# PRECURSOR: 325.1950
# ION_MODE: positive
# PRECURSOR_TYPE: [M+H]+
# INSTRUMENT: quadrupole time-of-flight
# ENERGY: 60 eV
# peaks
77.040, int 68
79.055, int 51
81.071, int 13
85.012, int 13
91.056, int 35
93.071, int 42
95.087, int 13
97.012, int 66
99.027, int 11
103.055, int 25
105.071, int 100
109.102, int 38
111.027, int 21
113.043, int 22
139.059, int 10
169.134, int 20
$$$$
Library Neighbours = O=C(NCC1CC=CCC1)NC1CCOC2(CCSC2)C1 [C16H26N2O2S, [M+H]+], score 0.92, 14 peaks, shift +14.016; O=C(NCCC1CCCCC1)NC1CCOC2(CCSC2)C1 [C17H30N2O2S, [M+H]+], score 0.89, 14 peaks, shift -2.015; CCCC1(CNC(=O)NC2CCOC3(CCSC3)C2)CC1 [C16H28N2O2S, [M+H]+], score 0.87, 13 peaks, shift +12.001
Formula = C17H28N2O2S
Fragments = 105.071 C8H9+; 97.012 C5H5S+; 93.071 C7H9+; 79.055 C6H7+; 77.040 C6H5+
Rdbe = 5
Smiles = O=C(NCC1CC2CCC1C2)NC1CCOC2(CCSC2)C1
